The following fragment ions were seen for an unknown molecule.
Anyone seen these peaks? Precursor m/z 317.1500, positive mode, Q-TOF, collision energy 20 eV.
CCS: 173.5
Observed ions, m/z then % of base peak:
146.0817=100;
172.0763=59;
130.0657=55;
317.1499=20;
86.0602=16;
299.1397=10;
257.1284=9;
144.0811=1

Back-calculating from [M+H]+, 317.1500 - 1.0073 yields a neutral mass of 316.1427 Da.
10 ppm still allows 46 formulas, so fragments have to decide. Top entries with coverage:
C8H22FN6O4P +1.0 ppm, 100%
C17H20N2O4 +1.3 ppm, 100%
C8H25N6O3PS -6.1 ppm, 96%
C10H17FN8O3 +6.2 ppm, 100%
Tie-break: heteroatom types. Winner C17H20N2O4 (+1.3 ppm, RDBE 9); runner-up C10H17FN8O3 needs more element kinds.
Explained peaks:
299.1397 C17H19N2O3+, loss of water (H2O)
257.1284 C15H17N2O2+, loss of acetic acid (C2H4O2)
172.0763 C11H10NO+, loss of C6H11NO3
146.0817 C6H12NO3+, loss of C11H9NO
130.0657 C9H8N+, loss of C8H13NO4
86.0602 C4H8NO+, loss of C13H13NO3
Answer: C17H20N2O4, O=C(O)CC1COCCN1C(=O)CCc1ccc2[nH]ccc2c1
